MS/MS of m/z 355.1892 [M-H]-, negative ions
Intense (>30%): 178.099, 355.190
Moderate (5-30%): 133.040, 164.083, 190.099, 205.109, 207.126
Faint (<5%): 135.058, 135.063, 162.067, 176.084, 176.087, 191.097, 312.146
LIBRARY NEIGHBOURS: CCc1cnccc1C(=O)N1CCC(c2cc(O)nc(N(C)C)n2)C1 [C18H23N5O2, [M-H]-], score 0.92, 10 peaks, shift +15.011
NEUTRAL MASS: 356.1961
FORMULA: C18H24N6O2
FRAGMENTS: 207.126 C10H15N4O-; 205.109 C10H13N4O-; 190.099 C10H12N3O-; 178.099 C9H12N3O-; 164.083 C8H10N3O-; 135.058 C7H7N2O-; 133.040 C7H5N2O-
SMILES: C1CN(C(=O)c2cn(C)nc2C2CC2)CC1c1cc(O)nc(N(C)C)n1
NAME: 6-[1-(3-cyclopropyl-1-methyl-1H-pyrazole-4-carbonyl)pyrrolidin-3-yl]-2-(dimethylamino)pyrimidin-4-ol
INSTRUMENT: Bruker timsTOF Pro 2
COLLISION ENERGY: 40 eV
CCS: 192.7
